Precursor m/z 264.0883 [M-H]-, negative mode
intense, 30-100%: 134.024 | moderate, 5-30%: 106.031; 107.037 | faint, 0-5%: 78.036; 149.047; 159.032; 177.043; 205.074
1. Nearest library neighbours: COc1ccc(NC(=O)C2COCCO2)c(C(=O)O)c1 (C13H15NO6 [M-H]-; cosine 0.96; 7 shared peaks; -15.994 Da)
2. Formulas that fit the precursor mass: C9H11F4N5 (+2.0 ppm), C13H15NO5 (+2.1 ppm), C8H16ClF4N3 (-4.9 ppm); 16 CHNOPSFCl formulas within 10 ppm
3. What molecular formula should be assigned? C13H15NO5
4. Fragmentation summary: 205.074 C11H11NO3-, 134.024 C7H4NO2-, 107.037 C6H5NO-, 106.031 C6H4NO-, 78.036 C5H4N-
5. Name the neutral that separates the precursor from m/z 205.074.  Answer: C2H3O2
6. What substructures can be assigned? carboxylic acid; amide; methoxy; benzene ring
7. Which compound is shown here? 5-methoxy-2-[(2S)-oxolane-2-amido]benzoic acid
8. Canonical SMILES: COc1ccc(NC(=O)C2CCCO2)c(C(=O)O)c1
9. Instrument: Bruker timsTOF Pro 2
10. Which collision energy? 40 eV
11. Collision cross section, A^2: 161.9
